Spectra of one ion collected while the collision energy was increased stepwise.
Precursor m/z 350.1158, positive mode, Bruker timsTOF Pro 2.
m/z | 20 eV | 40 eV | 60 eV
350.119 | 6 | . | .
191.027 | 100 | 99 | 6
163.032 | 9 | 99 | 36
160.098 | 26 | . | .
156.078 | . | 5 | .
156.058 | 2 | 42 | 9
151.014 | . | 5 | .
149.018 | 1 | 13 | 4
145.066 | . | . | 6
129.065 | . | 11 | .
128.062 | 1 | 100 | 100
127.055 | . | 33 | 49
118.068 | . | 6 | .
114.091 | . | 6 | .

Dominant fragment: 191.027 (C11H8ClO+) at low energy, 128.062 (C10H8+) at high energy.
adduct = [M+H]+
fragments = 191.027 C11H8ClO+, 163.032 C10H8Cl+, 160.098 C7H14NO3+, 128.062 C10H8+, 127.055 C10H7+
formula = C18H20ClNO4
smiles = O=C(O)CN(C(=O)C1C2Cc3c(Cl)cccc3C21)C1CCOCC1
